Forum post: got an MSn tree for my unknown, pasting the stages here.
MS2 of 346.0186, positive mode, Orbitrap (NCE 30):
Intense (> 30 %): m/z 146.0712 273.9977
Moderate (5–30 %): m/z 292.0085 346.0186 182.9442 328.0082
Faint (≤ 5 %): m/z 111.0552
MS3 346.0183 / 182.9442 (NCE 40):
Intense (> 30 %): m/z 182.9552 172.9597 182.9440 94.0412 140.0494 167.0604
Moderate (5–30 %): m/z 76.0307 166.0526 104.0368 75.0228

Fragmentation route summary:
C15H13BrN3O2+, minus C8H9N3O gives C7H4BrO+
Question: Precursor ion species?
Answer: [M+H]+
Question: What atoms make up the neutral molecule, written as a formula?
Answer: C15H12BrN3O2
Question: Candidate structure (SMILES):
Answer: O=C1CCN(C(=O)c2ccc(Br)cc2)c2cnccc2N1
